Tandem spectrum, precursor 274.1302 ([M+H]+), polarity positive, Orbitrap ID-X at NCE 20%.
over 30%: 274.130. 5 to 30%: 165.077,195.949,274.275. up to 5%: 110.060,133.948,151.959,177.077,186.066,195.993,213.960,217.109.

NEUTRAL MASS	273.1226
FORMULA	C13H15N5O2
RDBE	9
GROUPS	lactam; pyrrolidine; pyrimidine
SMILES	Cc1noc2ncnc(N3CCC4(CNC(=O)C4)C3)c12
